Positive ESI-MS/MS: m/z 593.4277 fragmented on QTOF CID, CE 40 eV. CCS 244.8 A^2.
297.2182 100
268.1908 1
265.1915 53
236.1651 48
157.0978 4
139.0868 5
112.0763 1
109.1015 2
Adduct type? [2M+H]+. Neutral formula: C16H28N2O3. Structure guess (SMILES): C1(CCOC)(CNC(=O)C2(C)CCC(=O)NC2)CCCC1.
